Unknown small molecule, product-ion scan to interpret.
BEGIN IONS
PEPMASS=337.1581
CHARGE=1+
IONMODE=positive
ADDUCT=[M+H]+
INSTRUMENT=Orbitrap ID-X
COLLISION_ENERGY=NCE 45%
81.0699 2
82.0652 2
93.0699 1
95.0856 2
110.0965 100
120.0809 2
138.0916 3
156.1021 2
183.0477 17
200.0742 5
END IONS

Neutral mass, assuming [M+H]+: 337.1581 - 1.0073 = 336.1508 Da.
Accurate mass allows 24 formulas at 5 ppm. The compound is C17H24N2O3S (+0.2 ppm, 7 rings plus double bonds).
Observed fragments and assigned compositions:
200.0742 C9H14NO2S+, loss of C8H11NO
183.0477 C9H11O2S+, loss of C8H14N2O
110.0965 C7H12N+, loss of C10H13NO3S
Which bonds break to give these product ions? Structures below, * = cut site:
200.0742 *NCCc1ccccc1S(C)(=O)=O
183.0477 *CCc1ccccc1S(C)(=O)=O
110.0965 *C12CCCC1NCC2
The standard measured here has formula C17H24N2O3S and structure CS(=O)(=O)c1ccccc1CCNC(=O)C12CCCC1NCC2.
